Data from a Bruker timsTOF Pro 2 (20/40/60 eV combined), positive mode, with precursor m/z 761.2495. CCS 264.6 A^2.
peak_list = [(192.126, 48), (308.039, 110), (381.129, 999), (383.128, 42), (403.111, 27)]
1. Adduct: [2M+H]+
2. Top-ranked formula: C18H21FN2O4S
3. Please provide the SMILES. CCN(CC)C(=O)c1cccc(NS(=O)(=O)c2ccc(OC)cc2F)c1
